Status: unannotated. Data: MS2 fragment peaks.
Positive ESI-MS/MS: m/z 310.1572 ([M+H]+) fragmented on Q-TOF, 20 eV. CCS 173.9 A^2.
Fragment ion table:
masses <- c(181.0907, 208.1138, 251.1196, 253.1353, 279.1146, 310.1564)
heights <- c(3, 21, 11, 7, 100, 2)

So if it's [M+H]+, the molecule itself is 310.1572 - 1.0073 = 309.1499 Da.
For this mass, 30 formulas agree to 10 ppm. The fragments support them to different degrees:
C17H24ClNO2 +1.2 ppm, 70%
C16H24NO3P +1.8 ppm, 83%
C15H20FN3O3 +3.4 ppm, 98%
C12H25Cl2N5 +4.0 ppm, 70%
C11H19N9S +4.9 ppm, 70%
Final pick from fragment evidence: C15H20FN3O3, at +3.4 ppm, RDBE 7.
Product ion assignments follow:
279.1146 C14H16FN2O3+, loss of methylamine (CH5N)
253.1353 C13H18FN2O2+, loss of C2H3NO
251.1196 C13H16FN2O2+, loss of C2H5NO
208.1138 C12H15FNO+, loss of C3H6N2O2
Annotated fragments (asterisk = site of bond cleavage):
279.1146 *C(=O)NC(=O)C(C)N1CCOC(c2cccc(F)c2)C1
253.1353 *NC(=O)C(C)N1CCOC(c2cccc(F)c2)C1
251.1196 *NC(=O)C(C)N1CCOC(c2cccc(F)c2)C1
208.1138 *C(C)N1CCOC(c2cccc(F)c2)C1
What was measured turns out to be O=C(NC)NC(=O)C(C)N1CCOC(c2cccc(F)c2)C1, i.e. C15H20FN3O3.
Chiral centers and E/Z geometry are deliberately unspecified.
